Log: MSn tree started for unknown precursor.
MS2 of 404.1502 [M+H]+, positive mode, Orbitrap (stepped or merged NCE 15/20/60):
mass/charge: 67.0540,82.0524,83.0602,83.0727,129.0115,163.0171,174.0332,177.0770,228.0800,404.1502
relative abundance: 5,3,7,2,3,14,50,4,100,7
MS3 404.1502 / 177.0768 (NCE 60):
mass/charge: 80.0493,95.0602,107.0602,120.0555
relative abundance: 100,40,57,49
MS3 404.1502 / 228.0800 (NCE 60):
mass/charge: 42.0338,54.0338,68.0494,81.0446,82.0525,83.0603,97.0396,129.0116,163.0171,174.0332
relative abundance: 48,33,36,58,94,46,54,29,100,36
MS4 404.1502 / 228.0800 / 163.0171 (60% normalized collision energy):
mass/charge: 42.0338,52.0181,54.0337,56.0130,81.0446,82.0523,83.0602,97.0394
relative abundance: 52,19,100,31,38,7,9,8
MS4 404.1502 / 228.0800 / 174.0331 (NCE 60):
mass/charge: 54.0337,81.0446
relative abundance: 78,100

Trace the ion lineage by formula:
C17H22N7O3S+, minus C9H13N3O2S gives C8H9N4O+
C17H22N7O3S+, minus C8H8N4O gives C9H14N3O2S+, minus C4H6 gives C5H8N3O2S+
Q: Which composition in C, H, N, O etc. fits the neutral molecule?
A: C17H21N7O3S
Q: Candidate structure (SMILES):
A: Cn1cc(-c2cnc(OC3CCN(S(=O)(=O)c4nccn4C)CC3)nc2)cn1
